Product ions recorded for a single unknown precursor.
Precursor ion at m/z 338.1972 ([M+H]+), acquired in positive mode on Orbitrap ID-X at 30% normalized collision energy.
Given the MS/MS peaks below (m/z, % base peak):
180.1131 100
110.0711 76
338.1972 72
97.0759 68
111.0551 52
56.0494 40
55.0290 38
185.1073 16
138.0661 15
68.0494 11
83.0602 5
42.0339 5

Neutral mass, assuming [M+H]+: 338.1972 - 1.0073 = 337.1899 Da.
Candidates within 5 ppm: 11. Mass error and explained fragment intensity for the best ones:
C19H23N5O -1.0 ppm, 100%
C11H25ClFN9 -1.9 ppm, 84%
C16H24FN5O2 -4.4 ppm, 100%
Rather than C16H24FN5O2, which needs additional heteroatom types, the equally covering C19H23N5O is selected (-1.0 ppm, RDBE 11).
Fragment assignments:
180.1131 C9H14N3O+, loss of C10H10N2
111.0551 C5H7N2O+, loss of C14H17N3
110.0711 C5H8N3+, loss of C14H16N2O
97.0759 C5H9N2+, loss of C14H15N3O
56.0494 C3H6N+, loss of C16H18N4O
Product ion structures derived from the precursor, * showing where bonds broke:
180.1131 *C1CN(Cc2nc(C(C)C)no2)C1
111.0551 *c1nc(C(C)C)no1
56.0494 *C1CN(*)C1
Result: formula C19H23N5O, SMILES CC(C)c1noc(CN2CC(n3c(C4CC4)nc4ccccc43)C2)n1
